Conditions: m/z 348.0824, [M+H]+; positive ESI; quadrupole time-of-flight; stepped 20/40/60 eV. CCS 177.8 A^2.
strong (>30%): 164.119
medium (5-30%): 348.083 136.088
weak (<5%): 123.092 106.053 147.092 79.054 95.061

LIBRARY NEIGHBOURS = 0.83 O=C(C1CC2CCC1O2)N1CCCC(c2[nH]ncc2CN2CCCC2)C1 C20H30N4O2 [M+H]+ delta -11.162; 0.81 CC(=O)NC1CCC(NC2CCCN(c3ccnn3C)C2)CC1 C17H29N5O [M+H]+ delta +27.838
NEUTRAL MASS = 347.0746
FORMULA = C15H18BrN5
GROUPS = pyridine, pyrimidine, aryl bromide
SMILES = Cc1nc2c(c(NCc3cc(Br)cnc3N)n1)CCCC2
NAME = N-[(2-amino-5-bromopyridin-3-yl)methyl]-2-methyl-5,6,7,8-tetrahydroquinazolin-4-amine
